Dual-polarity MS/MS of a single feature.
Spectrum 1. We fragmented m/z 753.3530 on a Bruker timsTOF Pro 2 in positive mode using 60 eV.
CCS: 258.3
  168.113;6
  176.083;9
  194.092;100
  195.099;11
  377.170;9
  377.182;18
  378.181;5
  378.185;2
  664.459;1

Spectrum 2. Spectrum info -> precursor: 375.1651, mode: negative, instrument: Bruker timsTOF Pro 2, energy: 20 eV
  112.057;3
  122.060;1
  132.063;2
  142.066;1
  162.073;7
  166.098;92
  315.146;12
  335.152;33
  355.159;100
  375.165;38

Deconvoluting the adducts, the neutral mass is 376.1729 from 753.3530 as [2M+H]+, 376.1724 from 375.1651 as [M-H]-.
formula: C16H23F3N4O3
fragments: from the [M-H]- precursor, 355.159 C16H21F2N4O3-; 335.152 C16H20FN4O3-; 315.146 C16H19N4O3-; 166.098 C8H12N3O-; 162.073 C7H10F2NO-
smiles: Cn1nc(C2CCCO2)cc1NC(=O)NC(CC1CCCO1)C(F)(F)F
